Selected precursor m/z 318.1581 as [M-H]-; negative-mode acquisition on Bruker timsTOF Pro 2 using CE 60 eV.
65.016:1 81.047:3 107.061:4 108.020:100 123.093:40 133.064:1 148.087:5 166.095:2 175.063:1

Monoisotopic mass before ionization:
319.1644
Anyone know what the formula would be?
C15H21N5O3
Determine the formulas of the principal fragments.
148.087 C8H10N3-, 123.093 C7H11N2-, 108.020 C4H2N3O-, 107.061 C6H7N2-
Present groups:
carboxylic acid; amide; pyrazole
In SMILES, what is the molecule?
CC(C)(C)c1cc(C(=O)Nc2ccn(C(C)(C)C(=O)O)n2)[nH]n1
